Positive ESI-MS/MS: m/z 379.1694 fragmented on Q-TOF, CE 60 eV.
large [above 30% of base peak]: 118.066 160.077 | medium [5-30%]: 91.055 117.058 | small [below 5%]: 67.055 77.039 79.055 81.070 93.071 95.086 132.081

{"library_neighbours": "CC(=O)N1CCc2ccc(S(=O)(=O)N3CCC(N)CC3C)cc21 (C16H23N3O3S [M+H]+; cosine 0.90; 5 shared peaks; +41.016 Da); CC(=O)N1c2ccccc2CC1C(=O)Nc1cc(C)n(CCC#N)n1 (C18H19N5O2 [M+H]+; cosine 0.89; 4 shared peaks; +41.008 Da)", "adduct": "[M+H]+", "formula": "C19H26N2O4S", "groups": "amide, sulfonamide, benzene ring, pyrrolidine", "smiles": "CC(=O)N1CCc2ccc(S(=O)(=O)N3CCC4(CCOCC4)C3C)cc21"}
